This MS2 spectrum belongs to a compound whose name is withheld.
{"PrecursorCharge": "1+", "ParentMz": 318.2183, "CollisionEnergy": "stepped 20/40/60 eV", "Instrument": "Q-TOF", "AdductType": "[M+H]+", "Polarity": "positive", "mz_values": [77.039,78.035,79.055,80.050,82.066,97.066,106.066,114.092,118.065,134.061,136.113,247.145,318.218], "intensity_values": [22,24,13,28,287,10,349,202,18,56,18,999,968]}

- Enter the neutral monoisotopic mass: 317.2103
- formula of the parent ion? C18H28N3O2+
- Which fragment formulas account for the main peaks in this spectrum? 247.145 C14H19N2O2+; 106.066 C7H8N+; 82.066 C5H8N+
- Give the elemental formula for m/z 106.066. C7H8N+
- Which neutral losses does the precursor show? C4H9N (pyrrolidine) to 247.145
- Which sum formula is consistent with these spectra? C18H27N3O2
- Index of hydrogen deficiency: 7
- Which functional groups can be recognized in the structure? amide; methoxy; tertiary amine; pyridine; pyrrolidine
- Top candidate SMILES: COC1CC(CN2CCCC2)N(C(=O)CCc2ccncc2)C1
